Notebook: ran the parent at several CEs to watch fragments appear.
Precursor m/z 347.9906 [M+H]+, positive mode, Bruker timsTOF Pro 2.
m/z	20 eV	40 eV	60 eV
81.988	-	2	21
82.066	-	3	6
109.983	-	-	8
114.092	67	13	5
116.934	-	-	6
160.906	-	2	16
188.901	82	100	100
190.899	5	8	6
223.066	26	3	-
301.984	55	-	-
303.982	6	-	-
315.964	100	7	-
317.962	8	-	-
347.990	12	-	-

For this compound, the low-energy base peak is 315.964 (C11H11BrNO3S+) and the high-energy base peak is 188.901 (C5H2BrOS+).
formula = C12H14BrNO4S
name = 1-(3-bromothiophene-2-carbonyl)-2-(methoxymethyl)pyrrolidine-2-carboxylic acid
smiles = O=C(c1sccc1Br)N1CCCC1(COC)C(=O)O
